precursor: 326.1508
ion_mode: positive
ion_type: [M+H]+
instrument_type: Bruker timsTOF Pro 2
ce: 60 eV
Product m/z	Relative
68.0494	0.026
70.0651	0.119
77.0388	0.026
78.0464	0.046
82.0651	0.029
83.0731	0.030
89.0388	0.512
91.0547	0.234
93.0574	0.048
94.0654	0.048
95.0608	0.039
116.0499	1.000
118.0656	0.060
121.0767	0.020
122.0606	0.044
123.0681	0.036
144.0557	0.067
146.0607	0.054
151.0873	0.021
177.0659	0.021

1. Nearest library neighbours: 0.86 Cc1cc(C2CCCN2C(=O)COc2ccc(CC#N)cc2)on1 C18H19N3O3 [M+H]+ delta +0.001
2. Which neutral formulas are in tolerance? C13H22F3N3OS (-0.1 ppm), C18H19N3O3 (+2.7 ppm), C12H21F2N3O5 (-4.3 ppm), C13H25FNO5P (-5.9 ppm), C11H24N3O6P (+10.0 ppm); 38 CHNOPSFCl formulas within 10 ppm
3. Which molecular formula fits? C18H19N3O3
4. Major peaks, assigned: 118.0656 C8H8N+; 116.0499 C8H6N+; 91.0547 C7H7+; 89.0388 C7H5+; 70.0651 C4H8N+
5. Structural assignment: o1nc(C2CCCN2C(=O)COc2ccc(CC#N)cc2)cc1C
